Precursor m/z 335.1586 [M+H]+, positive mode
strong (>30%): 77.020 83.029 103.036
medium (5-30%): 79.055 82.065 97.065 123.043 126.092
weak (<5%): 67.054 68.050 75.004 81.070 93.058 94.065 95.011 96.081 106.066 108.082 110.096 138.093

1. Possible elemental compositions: C15H21F3N2O3 (+2.7 ppm), C15H24F2N2O2S (-4.0 ppm), C20H21F3O (-9.4 ppm); 52 CHNOPSFCl formulas within 10 ppm
2. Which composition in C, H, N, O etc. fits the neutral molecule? C15H21F3N2O3
3. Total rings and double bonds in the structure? 5
4. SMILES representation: CNC(=O)C12CCOCC1CN(C(=O)C1(C(F)(F)F)CCC1)C2
5. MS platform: Bruker timsTOF Pro 2
6. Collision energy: 60 eV
7. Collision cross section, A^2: 167.2
